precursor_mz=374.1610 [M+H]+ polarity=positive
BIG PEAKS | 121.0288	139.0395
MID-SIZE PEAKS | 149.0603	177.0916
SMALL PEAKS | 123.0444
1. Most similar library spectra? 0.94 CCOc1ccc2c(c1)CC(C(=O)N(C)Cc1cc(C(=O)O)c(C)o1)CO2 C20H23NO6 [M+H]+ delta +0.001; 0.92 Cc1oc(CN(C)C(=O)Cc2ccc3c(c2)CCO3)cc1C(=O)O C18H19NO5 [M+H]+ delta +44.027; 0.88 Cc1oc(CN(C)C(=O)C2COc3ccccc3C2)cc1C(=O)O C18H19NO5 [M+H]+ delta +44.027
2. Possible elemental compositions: C20H23NO6 (+3.2 ppm), C15H23F4NO5 (+6.7 ppm), C14H28FNO7S (-8.9 ppm); 72 CHNOPSFCl formulas within 10 ppm
3. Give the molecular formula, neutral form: C20H23NO6
4. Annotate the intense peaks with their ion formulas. 177.0916 C11H13O2+; 149.0603 C9H9O2+; 139.0395 C7H7O3+; 123.0444 C7H7O2+; 121.0288 C7H5O2+
5. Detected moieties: carboxylic acid, amide, benzene ring, furan
6. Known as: 5-{[1-(8-ethoxy-3,4-dihydro-2H-1-benzopyran-3-yl)-N-methylformamido]methyl}-2-methylfuran-3-carboxylic acid
7. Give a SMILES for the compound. CCOc1cccc2c1OCC(C(=O)N(C)Cc1cc(C(=O)O)c(C)o1)C2
8. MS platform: Bruker timsTOF Pro 2
9. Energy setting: 40 eV
